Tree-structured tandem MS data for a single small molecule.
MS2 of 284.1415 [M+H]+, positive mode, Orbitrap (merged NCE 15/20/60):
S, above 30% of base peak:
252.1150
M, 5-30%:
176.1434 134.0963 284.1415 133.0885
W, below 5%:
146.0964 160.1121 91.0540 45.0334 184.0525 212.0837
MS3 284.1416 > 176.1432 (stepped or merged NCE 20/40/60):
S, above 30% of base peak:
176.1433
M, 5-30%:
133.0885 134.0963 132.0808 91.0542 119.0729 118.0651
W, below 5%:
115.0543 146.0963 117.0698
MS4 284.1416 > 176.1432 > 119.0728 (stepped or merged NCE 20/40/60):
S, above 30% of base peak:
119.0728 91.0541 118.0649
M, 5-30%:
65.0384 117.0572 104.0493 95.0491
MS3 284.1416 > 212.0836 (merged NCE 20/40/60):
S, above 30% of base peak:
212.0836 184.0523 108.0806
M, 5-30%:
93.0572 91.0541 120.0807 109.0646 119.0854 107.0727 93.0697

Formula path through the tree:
C15H23ClNO2+ -(C3H5ClO2)-> C12H18N+
C15H23ClNO2+ -(C4H8O)-> C11H15ClNO+
1. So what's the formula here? C15H22ClNO2
2. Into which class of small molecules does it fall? Benzene and substituted derivatives / Anilides
3. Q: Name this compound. Metolachlor
4. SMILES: CCc1cccc(C)c1N(C(=O)CCl)C(C)COC
